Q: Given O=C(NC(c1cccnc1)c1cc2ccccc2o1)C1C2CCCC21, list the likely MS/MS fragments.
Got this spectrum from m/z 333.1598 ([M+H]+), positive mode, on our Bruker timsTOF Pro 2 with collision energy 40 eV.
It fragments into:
79.055 | 0.07 (C6H7+) / 81.071 | 0.18 (C6H9+) / 109.065 | 0.25 (C7H9O+) / 146.060 | 0.02 (C9H8NO+) / 180.081 | 0.42 (C13H10N+) / 208.076 | 1.00 (C14H10NO+) / 223.087 | 0.08 (C14H11N2O+) / 225.103 | 0.52 (C14H13N2O+) / 333.161 | 0.12 (C21H21N2O2+)
CCS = 192.8
